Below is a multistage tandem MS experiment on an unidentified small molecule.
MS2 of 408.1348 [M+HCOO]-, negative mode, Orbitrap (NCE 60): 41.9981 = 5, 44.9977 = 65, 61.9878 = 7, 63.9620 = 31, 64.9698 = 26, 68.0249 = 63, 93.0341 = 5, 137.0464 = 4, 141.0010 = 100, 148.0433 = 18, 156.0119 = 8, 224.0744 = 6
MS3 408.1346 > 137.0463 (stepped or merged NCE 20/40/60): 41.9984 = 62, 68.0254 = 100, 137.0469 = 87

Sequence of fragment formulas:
C17H22N5O5S- -(C12H17NO4S)-> C5H5N4O-
{"formula": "C16H21N5O3S", "smiles": "O=C(NCCn1cncn1)c1ccccc1S(=O)(=O)N1CCCCC1"}
